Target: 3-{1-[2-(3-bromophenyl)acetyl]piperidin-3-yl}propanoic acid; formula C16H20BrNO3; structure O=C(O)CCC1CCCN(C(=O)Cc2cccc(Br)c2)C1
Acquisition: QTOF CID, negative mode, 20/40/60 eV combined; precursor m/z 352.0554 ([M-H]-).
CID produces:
[78.918 = 4 / 156.103 = 100 / 194.946 = 9 / 352.054 = 20]
Ion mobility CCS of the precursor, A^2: 176.0
